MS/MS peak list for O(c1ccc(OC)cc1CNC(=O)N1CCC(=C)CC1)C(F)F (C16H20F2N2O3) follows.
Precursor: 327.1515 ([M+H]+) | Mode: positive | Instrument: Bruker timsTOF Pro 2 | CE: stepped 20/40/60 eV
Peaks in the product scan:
(77.040, 3)  (79.056, 5)  (81.058, 2)  (81.071, 3)  (82.066, 3)
(94.066, 2)  (95.050, 17)  (96.082, 13)  (98.097, 3)  (109.046, 7)
(109.066, 3)  (124.077, 39)  (137.061, 27)  (139.057, 7)  (164.072, 100)
(187.058, 3)  (307.146, 4)  (327.152, 9)
Ion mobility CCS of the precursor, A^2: 174.3
